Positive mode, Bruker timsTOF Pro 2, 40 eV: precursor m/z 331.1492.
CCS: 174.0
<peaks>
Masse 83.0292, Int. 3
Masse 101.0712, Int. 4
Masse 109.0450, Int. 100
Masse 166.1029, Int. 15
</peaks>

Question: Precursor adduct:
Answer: [M+H]+
Question: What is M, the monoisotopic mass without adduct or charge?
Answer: 330.1413
Question: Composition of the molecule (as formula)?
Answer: C15H23FN2O3S
Question: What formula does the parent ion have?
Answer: C15H24FN2O3S+
Question: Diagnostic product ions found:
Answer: 109.0450 = fluorobenzyl
Question: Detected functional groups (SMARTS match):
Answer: amide; sulfonamide; benzene ring; aryl fluoride
Question: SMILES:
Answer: CCN(CC(=O)NC(C)(C)C)S(=O)(=O)Cc1cccc(F)c1
Question: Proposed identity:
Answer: N-tert-butyl-2-[N-ethyl(3-fluorophenyl)methanesulfonamido]acetamide
